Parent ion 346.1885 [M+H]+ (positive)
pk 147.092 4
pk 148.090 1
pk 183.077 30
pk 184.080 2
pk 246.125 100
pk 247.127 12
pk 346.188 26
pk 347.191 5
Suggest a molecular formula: C17H23N5O3
Neutral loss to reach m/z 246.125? C4H8N2O
What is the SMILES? O=C1CN(C(=O)CCC(=O)N2CCN(c3ccccn3)CC2)CCN1
Which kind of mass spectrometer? Bruker timsTOF Pro 2
CE: 20 eV
CCS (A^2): 169.5
